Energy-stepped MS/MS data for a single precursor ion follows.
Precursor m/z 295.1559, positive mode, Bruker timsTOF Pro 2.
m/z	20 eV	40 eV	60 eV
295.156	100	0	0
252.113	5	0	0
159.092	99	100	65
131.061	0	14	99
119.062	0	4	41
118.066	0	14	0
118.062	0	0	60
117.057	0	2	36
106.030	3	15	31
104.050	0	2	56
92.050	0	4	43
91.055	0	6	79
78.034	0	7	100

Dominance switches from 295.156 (C17H19N4O+) to 78.034 (C5H4N+) across the collision energy range.
- Adduct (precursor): [M+H]+
- Which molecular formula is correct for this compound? C17H18N4O
- Which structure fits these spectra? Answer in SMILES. CCn1c(CN(C)C(=O)c2cccnc2)nc2ccccc21
- Annotated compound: N-[(1-ethyl-1H-1,3-benzodiazol-2-yl)methyl]-N-methylpyridine-3-carboxamide
